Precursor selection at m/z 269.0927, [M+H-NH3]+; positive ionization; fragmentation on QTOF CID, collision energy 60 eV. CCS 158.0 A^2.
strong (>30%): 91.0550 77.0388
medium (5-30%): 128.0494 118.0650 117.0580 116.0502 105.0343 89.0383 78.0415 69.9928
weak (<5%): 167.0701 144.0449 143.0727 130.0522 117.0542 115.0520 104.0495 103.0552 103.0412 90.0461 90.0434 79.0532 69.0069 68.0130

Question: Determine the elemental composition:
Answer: C15H15N3O3
Question: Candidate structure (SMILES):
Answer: NC(=O)C1CCC1C(=O)Nc1cc(-c2ccccc2)on1
